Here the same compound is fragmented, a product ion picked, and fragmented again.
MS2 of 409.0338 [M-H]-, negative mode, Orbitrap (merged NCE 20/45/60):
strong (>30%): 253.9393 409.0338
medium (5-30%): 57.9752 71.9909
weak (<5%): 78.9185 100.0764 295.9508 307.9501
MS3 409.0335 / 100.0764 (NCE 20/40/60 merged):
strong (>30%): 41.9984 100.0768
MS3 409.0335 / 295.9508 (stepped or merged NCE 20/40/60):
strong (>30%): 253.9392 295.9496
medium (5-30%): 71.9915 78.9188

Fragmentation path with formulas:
C16H18BrN4O2S-, minus C11H8BrN3OS gives C5H10NO-
C16H18BrN4O2S-, minus C6H11NO gives C10H7BrN3OS-
Formula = C16H19BrN4O2S
Smiles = CC(C)(C)C(=O)NCCC(=O)Nc1nc(-c2ccc(Br)cn2)cs1
